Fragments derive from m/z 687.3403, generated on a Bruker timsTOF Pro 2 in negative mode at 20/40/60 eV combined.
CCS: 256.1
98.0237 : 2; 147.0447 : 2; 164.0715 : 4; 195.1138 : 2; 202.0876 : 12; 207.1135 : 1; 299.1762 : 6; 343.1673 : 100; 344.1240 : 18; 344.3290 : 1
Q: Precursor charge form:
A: [2M-H]-
Q: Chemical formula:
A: C19H24N2O4
Q: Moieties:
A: carboxylic acid, amide, lactam, benzene ring
Q: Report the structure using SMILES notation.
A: O=C(NC(Cc1ccccc1)C(=O)O)C1CC(=O)N(C2CCCC2)C1
